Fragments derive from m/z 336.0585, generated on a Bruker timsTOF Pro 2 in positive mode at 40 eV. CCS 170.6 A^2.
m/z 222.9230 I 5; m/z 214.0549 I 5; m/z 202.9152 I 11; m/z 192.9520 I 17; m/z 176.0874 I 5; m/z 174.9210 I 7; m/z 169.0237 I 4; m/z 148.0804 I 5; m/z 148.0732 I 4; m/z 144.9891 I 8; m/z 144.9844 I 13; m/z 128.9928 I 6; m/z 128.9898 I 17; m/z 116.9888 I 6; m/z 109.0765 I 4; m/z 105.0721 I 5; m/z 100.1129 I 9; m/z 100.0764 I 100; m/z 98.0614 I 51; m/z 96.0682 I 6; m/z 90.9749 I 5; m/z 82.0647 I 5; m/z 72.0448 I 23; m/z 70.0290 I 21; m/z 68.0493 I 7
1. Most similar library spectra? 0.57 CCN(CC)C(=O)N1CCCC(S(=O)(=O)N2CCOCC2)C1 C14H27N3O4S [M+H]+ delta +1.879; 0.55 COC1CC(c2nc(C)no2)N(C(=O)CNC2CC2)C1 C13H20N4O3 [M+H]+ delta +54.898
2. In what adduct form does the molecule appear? [M+NH4]+
3. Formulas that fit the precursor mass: C10H6ClF3N6O (+1.0 ppm), C12H12ClFN2O3S (+1.7 ppm), C17H9ClF2O2 (-3.9 ppm), C11H15N2O3PS2 (-4.7 ppm); 94 CHNOPSFCl formulas within 10 ppm
4. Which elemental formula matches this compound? C12H12ClFN2O3S
5. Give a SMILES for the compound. CN(C1(C#N)CCOC1)S(=O)(=O)c1c(F)cccc1Cl
